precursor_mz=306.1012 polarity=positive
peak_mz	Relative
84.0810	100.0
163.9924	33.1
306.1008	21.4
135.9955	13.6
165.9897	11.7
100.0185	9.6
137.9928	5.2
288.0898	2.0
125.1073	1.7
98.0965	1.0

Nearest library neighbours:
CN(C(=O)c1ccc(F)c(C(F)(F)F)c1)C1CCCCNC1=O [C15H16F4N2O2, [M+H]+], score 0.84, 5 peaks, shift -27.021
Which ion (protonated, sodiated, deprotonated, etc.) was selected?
[M+H]+
Formula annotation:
C15H16ClN3O2
Report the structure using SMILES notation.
CN(C(=O)c1cc(C#N)ccc1Cl)C1CCCCNC1=O
Which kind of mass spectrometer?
Bruker timsTOF Pro 2
Collision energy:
stepped 20/40/60 eV
Collision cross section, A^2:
170.7
